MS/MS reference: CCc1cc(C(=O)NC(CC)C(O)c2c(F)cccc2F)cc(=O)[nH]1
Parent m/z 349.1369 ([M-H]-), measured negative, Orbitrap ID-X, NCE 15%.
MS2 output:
productMz=235.1081, h=999
productMz=329.1300, h=109
productMz=113.0204, h=74
productMz=166.0503, h=61
